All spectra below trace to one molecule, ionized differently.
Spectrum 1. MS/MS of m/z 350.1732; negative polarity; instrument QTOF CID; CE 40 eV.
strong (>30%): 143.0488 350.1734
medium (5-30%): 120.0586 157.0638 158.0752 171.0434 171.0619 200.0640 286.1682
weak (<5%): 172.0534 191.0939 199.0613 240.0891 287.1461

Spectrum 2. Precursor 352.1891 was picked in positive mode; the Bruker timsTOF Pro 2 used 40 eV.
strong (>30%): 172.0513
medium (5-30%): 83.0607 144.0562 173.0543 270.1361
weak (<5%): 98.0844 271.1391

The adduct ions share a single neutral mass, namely 351.1805 from 350.1732 as [M-H]-; 351.1818 from 352.1891 as [M+H]+.
formula: C18H21N7O
fragments: from the [M+H]+ precursor, 270.1361 C14H16N5O+; 172.0513 C9H6N3O+; 144.0562 C8H6N3+; 98.0844 C5H10N2+; 83.0607 C4H7N2+
smiles: CN1CCN(C(=O)c2ccc(-c3ncn[nH]3)cc2)CC1c1nccn1C
